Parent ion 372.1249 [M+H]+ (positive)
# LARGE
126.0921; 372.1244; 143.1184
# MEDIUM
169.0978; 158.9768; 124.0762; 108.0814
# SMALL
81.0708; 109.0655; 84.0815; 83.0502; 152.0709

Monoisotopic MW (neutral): 371.1167. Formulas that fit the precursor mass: C13H18FN7O3S (+0.1 ppm), C17H23Cl2N3O2 (+2.4 ppm), C18H15F2N5O2 (-4.7 ppm), C12H23ClFN5O3S (-4.8 ppm), C14H27FNO3PS2 (+6.0 ppm); 105 CHNOPSFCl formulas within 10 ppm. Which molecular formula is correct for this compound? C17H23Cl2N3O2. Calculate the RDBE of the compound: 7. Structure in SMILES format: CC(CNC(=O)N1CCCC(CC(N)=O)C1)c1c(Cl)cccc1Cl. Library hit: 3-(carbamoylmethyl)-N-[2-(2,6-dichlorophenyl)propyl]piperidine-1-carboxamide. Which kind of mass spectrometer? Bruker timsTOF Pro 2. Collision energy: 20/40/60 eV combined. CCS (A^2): 175.8.
